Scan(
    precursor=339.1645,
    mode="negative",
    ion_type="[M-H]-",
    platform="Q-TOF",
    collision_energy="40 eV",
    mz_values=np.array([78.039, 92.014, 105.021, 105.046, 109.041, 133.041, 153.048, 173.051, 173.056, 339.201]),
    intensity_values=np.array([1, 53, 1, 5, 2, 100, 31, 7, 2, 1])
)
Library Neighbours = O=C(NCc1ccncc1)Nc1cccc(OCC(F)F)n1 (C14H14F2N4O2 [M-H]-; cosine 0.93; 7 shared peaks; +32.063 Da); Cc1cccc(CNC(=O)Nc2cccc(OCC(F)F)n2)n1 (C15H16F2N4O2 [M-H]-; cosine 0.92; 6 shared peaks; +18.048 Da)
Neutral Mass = 340.1711
Formula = C16H22F2N4O2
Fragments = 133.041 C7H5N2O-, 105.046 C6H5N2-, 92.014 C5H2NO-
Smiles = O=C(Nc1cccc(OCC(F)F)n1)NC1CCN(C2CC2)CC1
